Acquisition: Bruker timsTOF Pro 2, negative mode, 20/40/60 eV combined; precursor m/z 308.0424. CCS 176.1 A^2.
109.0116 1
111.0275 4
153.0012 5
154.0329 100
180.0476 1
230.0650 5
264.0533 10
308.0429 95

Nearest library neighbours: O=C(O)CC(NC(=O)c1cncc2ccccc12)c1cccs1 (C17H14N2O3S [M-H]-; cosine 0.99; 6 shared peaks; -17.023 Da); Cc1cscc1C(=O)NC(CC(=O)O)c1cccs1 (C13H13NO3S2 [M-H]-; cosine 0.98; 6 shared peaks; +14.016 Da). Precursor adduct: [M-H]-. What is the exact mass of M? 309.0493. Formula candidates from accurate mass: C14H15NO3S2 (+1.1 ppm), C10H11F3N3O3P (+2.1 ppm), C6H18Cl2N5O3P (-8.9 ppm); 61 CHNOPSFCl formulas within 10 ppm. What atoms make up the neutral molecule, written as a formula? C14H15NO3S2. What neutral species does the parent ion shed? CO2 (carbon dioxide) to 264.0533. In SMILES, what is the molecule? Cc1cc(C(=O)NC(CC(=O)O)c2cccs2)c(C)s1.
